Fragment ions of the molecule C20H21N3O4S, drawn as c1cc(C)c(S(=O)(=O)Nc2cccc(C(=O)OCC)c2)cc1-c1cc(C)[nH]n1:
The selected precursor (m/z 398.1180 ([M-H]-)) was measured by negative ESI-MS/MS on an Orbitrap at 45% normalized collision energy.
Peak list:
+++ (> 30 %): 163.0625 [C9H9NO2-],164.0704 [C9H10NO2-],170.0836,217.0424,260.1174,262.1331,326.0948,398.1158 [C20H20N3O4S-]
